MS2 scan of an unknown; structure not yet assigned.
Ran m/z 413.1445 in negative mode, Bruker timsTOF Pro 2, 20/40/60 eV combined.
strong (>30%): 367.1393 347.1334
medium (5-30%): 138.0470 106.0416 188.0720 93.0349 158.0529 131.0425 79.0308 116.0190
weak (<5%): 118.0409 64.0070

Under [M+HCOO]-, neutral M equals 413.1445 - 44.9982 = 368.1463 Da.
Of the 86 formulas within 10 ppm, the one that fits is C17H19F3N4O2 (+0.8 ppm, RDBE 9).
What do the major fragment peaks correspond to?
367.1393 C17H18F3N4O2-, loss of formic acid from the adduct (CH2O2)
188.0720 C11H10NO2-, loss of C7H10F3N3O2
138.0470 C6H5FN3-, loss of C12H15F2NO4
106.0416 C5H4N3-, loss of C13H16F3NO4
93.0349 C6H5O-, loss of C12H15F3N4O3
Rough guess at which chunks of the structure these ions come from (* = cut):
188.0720 *C(=O)NC1CCCOc2ccccc21
106.0416 *NC(*)c1cnn(C)c1
93.0349 *Oc1ccccc1*
The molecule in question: 1-(2,3,4,5-tetrahydro-1-benzoxepin-5-yl)-3-[2,2,2-trifluoro-1-(1-methyl-1H-pyrazol-4-yl)ethyl]urea (C17H19F3N4O2), SMILES Cn1cc(C(NC(=O)NC2CCCOc3ccccc32)C(F)(F)F)cn1.
